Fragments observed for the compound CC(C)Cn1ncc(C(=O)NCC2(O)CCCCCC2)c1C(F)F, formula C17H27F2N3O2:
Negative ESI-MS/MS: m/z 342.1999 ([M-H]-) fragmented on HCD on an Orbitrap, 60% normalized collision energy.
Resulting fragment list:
(41.998, 82); (50.003, 60); (64.019, 15); (65.014, 20); (65.998, 10); (67.030, 26); (82.009, 20); (106.066, 34); (117.027, 35); (121.077, 16); (133.028, 100); (133.077, 21); (134.036, 32); (146.036, 14); (153.083, 10); (190.098, 39)
